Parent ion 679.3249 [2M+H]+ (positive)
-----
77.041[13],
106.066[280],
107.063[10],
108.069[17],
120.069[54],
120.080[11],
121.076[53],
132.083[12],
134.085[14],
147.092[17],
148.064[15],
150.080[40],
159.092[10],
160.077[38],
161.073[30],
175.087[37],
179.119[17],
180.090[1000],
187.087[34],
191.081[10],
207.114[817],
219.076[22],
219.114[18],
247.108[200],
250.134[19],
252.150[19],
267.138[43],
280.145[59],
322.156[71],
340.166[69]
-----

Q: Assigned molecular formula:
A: C19H21N3O3
Q: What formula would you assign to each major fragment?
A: 247.108 C13H15N2O3+, 207.114 C11H15N2O2+, 106.066 C7H8N+
Q: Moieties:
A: amide; lactam; methoxy; aniline nitrogen; benzene ring
Q: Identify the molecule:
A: 2-methoxy-N-{4-[(2-oxo-1-phenylpyrrolidin-3-yl)amino]phenyl}acetamide
Q: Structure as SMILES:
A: COCC(=O)Nc1ccc(NC2CCN(c3ccccc3)C2=O)cc1
Q: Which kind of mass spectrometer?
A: Bruker timsTOF Pro 2
Q: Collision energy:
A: 60 eV
Q: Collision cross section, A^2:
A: 262.7
